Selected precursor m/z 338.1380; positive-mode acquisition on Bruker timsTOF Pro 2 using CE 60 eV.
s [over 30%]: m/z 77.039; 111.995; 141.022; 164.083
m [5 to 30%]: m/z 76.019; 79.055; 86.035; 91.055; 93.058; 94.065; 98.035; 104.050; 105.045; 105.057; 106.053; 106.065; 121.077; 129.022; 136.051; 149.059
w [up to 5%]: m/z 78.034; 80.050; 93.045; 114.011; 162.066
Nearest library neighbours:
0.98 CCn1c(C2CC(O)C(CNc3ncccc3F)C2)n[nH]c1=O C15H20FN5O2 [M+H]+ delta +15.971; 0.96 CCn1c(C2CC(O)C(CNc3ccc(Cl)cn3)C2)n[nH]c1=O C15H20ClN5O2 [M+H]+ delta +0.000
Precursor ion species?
[M+H]+
Formula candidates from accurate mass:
C15H20ClN5O2 (+0.5 ppm), C15H22F3NO2S (-4.8 ppm), C14H25FNO3PS (+9.0 ppm); 57 CHNOPSFCl formulas within 10 ppm
Which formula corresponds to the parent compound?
C15H20ClN5O2
SMILES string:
CCn1c(C2CC(O)C(CNc3ncccc3Cl)C2)n[nH]c1=O
